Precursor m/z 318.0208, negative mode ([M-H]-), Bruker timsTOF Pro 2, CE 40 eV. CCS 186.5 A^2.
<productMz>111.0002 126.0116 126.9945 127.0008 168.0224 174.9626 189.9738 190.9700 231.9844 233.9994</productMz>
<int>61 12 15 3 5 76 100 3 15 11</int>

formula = C12H14ClNO5S
smiles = O=C(O)CC1CN(S(=O)(=O)c2ccc(Cl)cc2)CCO1
